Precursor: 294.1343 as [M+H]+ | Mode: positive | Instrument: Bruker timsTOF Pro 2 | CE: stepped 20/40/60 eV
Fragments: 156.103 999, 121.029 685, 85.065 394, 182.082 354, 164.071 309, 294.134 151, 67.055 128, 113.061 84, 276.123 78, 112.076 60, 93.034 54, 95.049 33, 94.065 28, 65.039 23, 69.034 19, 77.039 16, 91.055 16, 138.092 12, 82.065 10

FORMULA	C15H19NO5
SMILES	c1cc(OCCNC(=O)C2CCOCC2)ccc1C(=O)O
